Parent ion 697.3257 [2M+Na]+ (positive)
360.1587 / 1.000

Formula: C21H23NO3
Instrument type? Bruker timsTOF Pro 2
Energy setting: 60 eV
Collision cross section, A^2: 252.1
